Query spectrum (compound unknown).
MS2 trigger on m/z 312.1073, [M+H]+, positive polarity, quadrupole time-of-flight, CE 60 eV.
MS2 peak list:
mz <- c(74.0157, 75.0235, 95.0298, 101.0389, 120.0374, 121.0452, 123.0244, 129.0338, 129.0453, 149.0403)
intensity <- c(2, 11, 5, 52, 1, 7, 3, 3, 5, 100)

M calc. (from [M+H]+): 312.1073 - 1.0073 = 311.1000 Da
Of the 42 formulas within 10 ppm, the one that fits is C15H18FNO3S (+2.8 ppm, RDBE 7).
My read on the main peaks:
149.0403 C9H6FO+, loss of C6H13NO2S
129.0338 C9H5O+, loss of C6H14FNO2S
121.0452 C8H6F+, loss of C7H13NO3S
101.0389 C8H5+, loss of C7H14FNO3S
Annotated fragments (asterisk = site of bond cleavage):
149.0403 *Cc1cc2cc(F)ccc2o1
129.0338 *Cc1cc2cc(*)ccc2o1
Formula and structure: C15H18FNO3S; CC1(C)CN(Cc2cc3cc(F)ccc3o2)CCS1(=O)=O
Caveat: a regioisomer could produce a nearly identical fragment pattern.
